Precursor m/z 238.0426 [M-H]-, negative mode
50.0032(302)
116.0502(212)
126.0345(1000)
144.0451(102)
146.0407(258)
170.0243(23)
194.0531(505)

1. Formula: C10H7F2N3O2
2. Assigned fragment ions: 194.0531 C9H6F2N3-
3. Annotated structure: O=C(O)c1nnn(-c2ccccc2)c1C(F)F
4. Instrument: Orbitrap ID-X
5. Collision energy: merged NCE 15/20/60
